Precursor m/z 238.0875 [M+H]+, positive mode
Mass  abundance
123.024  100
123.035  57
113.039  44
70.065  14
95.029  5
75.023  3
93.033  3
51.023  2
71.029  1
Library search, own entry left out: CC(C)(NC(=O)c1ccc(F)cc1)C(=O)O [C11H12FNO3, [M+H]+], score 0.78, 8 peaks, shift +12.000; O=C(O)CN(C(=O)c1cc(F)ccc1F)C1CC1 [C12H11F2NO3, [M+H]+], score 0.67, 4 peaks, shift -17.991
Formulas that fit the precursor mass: C12H12FNO3 (+0.4 ppm), C9H17Cl2N3 (+1.1 ppm), C8H11N7S (+2.4 ppm); 7 CHNOPSFCl formulas within 5 ppm
What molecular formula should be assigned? C12H12FNO3
Parent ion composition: C12H13FNO3+
What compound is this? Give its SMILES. O=C(O)C1CCCN1C(=O)c1ccc(F)cc1
Which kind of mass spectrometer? Orbitrap ID-X
Energy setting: 60% (normalized)
